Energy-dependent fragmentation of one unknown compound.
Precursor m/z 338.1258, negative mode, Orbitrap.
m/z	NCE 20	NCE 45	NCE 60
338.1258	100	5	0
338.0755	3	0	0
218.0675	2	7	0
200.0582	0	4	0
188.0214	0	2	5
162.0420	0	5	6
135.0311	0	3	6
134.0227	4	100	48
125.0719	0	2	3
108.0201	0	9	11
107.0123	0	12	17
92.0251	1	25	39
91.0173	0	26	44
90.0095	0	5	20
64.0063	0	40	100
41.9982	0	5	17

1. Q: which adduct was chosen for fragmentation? [M-H]-
2. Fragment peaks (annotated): 134.0227 C5H2N4O-; 41.9982 CNO-
3. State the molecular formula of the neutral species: C17H17N5O3
4. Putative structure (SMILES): CCOc1nccn2c(CNC(=O)c3ccc(C(C)=O)cc3)nnc12
